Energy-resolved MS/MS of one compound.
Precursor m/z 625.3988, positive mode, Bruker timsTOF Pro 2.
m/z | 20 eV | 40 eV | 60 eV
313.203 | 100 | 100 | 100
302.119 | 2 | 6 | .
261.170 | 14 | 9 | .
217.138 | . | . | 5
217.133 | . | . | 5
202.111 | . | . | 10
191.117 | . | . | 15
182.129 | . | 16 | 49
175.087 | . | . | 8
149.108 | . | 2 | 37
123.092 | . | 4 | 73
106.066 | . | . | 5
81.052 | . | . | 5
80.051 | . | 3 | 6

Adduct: [2M+H]+
Fragments: 313.203 C18H25N4O+; 191.117 C11H15N2O+; 182.129 C9H16N3O+; 149.108 C9H13N2+; 123.092 C7H11N2+
Formula: C18H24N4O
Smiles: Cc1n[nH]c(C)c1C(C)CC(=O)N1CCCC1c1cccnc1
